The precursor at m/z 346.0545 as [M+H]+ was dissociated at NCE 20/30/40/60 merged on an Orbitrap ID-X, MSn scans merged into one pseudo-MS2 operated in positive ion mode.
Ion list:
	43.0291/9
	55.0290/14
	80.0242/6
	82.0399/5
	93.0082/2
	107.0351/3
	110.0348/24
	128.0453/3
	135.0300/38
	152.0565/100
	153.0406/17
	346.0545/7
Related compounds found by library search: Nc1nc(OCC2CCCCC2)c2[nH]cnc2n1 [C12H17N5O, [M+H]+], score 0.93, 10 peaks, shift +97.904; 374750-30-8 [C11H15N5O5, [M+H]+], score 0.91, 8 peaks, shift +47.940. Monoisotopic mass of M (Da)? 345.0474. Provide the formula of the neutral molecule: C10H12N5O7P. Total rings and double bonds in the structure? 8. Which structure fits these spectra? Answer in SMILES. NC1=NC(=O)C2N=CN(C3OC4COP(=O)(O)OC4C3O)C2=N1.
